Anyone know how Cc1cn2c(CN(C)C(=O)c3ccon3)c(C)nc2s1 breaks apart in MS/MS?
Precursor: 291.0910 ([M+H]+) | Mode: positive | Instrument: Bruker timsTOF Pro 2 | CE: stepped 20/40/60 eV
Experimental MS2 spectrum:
<pre>
96.0084 (0.060) = C4H2NO2+
124.0220 (0.048)
139.0424 (0.114)
151.0330 (0.164) = C7H7N2S+
153.0483 (0.102) = C7H9N2S+
165.0487 (1.000) = C8H9N2S+
167.0515 (0.097)
291.0918 (0.673) = C13H15N4O2S+
</pre>
